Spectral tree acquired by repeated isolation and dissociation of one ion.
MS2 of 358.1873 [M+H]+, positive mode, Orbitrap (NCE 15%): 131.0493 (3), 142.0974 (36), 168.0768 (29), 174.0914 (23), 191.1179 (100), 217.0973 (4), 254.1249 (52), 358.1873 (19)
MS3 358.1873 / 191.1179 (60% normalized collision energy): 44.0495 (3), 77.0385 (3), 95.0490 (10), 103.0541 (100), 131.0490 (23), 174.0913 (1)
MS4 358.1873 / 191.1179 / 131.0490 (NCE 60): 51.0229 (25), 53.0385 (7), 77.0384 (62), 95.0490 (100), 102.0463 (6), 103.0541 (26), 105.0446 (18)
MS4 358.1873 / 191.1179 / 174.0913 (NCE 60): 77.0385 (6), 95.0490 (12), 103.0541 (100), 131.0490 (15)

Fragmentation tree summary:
C18H24N5O3+, minus C7H9N3O2 gives C11H15N2O+, minus C2H8N2 gives C9H7O+
C18H24N5O3+, minus C7H9N3O2 gives C11H15N2O+, minus H3N gives C11H12NO+
Question: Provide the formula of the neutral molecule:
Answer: C18H23N5O3
Question: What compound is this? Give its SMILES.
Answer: C(=O)(Nc1ccn(CCOC)n1)N1CCNC(=O)CC1c1ccccc1
